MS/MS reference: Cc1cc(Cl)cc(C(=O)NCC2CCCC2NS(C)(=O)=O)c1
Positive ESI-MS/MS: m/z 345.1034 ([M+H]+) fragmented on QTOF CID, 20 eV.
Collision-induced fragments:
#Ion m/z  norm. int.  annotation
153.011  100  C8H6ClO+
170.037  5  C8H9ClNO+
182.038  8  C9H9ClNO+
250.100  93  C14H17ClNO+
345.104  100  C15H22ClN2O3S+
